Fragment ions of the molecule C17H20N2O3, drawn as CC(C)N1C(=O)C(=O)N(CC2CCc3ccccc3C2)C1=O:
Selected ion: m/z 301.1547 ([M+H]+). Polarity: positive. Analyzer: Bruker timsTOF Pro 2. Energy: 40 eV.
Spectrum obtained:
[85.0406: 3, 91.0545: 35, 103.0556: 6, 105.0705: 22, 115.0553: 14, 117.0707: 70, 127.0556: 3, 128.0627: 21, 130.0783: 20, 141.0704: 6, 143.0862: 81, 145.1020: 100]
CCS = 162.6
